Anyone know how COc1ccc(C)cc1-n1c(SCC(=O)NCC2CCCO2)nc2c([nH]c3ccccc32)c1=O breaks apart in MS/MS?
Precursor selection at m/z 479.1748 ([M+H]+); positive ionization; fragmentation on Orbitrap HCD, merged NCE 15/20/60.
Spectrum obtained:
42.0109:23 143.0603:30 171.0553:619 176.0706:46 189.0658:351 199.0502:236 378.0900:999[C20H16N3O3S+] 479.1744:81[C25H27N4O4S+]
